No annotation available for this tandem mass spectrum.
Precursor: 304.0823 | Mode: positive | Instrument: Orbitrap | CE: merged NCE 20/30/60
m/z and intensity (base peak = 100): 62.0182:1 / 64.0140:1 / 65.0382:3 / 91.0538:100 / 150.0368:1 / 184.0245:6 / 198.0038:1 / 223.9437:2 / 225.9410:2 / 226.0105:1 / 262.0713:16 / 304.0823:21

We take [M+H]+, so the intact neutral weighs 304.0823 - 1.0073 = 303.0750 Da.
Mass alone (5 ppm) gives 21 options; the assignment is C16H17NOS2, error -0.4 ppm, RDBE 9.
Fragment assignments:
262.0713 C14H16NS2+, loss of C2H2O
184.0245 C8H10NS2+, loss of C8H8O
91.0538 C7H7+, loss of C9H11NOS2; benzyl/tropylium
It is 1-[1-benzyl-6-methyl-4-(methylsulfanyl)-2-thioxo-1,2-dihydro-3-pyridinyl]ethanone, C16H17NOS2; SMILES string CSc1cc(C)n(Cc2ccccc2)c(=S)c1C(C)=O.
